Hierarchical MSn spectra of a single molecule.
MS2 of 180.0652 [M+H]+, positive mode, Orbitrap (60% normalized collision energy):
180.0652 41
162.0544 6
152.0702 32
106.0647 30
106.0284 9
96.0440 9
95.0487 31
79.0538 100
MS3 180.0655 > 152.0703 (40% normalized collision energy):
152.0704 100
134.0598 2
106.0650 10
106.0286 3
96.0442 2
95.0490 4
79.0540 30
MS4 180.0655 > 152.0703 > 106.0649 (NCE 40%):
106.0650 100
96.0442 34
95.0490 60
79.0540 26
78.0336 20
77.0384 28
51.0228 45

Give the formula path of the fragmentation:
C9H10NO3+ -(CO)-> C8H10NO2+ -(CH2O2)-> C7H8N+
Candidate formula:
C9H9NO3
Structure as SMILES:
c12[nH]c(=O)c(C(=O)O)cc1CCC2
